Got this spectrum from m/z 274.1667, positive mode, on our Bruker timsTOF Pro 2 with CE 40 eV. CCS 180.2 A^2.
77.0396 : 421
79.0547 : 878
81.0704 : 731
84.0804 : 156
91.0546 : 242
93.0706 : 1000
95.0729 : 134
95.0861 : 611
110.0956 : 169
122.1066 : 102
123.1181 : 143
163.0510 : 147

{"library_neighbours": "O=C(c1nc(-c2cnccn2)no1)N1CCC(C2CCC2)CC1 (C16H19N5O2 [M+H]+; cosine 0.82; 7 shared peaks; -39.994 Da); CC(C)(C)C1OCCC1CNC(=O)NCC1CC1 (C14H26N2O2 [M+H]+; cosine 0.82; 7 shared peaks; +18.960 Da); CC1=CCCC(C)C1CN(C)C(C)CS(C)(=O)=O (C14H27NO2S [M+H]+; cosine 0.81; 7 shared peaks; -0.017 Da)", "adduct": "[M+H]+", "neutral_mass": "273.1590", "candidate_formulas": "C6H21ClFN9 (+0.6 ppm), C14H19N5O (+1.7 ppm), C14H27NS2 (+3.4 ppm), C13H24ClN3O (-5.0 ppm); 9 CHNOPSFCl formulas within 10 ppm", "formula": "C14H19N5O", "smiles": "N#Cc1ncn(CC(=O)NC2CC2C2CCCCC2)n1"}
